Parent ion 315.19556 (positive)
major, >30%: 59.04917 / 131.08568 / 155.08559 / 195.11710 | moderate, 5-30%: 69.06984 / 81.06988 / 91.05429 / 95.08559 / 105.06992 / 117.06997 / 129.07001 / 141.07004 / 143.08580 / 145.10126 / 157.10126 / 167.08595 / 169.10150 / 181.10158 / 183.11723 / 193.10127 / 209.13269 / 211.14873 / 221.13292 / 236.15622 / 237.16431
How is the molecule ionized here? [M+H-H2O]+
Mass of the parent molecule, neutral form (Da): 332.1988
Which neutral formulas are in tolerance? C20H28O4 (+0.3 ppm), C13H25F5N4 (-3.3 ppm), C21H24N4 (-3.8 ppm), C15H28F4O3 (+4.2 ppm), C21H29FS (+4.4 ppm); 13 CHNOPSFCl formulas within 5 ppm
From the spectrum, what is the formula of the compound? C20H28O4
MS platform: Orbitrap ID-X
Which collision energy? 60% (normalized)
